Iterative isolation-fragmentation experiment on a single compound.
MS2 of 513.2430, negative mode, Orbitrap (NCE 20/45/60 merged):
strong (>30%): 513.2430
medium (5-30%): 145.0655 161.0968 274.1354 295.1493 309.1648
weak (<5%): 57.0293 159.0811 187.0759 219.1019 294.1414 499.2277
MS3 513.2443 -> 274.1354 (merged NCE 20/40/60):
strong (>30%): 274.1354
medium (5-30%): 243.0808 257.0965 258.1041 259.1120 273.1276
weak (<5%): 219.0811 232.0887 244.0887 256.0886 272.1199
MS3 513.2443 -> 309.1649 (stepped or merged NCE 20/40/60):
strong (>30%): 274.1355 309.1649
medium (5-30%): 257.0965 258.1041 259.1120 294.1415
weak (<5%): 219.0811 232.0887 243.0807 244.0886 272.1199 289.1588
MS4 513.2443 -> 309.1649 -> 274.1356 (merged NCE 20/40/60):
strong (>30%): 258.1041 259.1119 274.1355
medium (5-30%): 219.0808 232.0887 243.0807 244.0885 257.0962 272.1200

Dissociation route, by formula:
C33H34FO4- -(C13H16FO3)-> C20H18O-
C33H34FO4- -(C9H13FO4)-> C24H21-
Fragmented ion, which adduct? [M-H]-
So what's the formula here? C33H35FO4
What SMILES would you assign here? COc1ccc(F)c(-c2ccc(COc3cccc(C(CC(=O)O)C4CC4)c3)cc2C2=CCCC2(C)C)c1
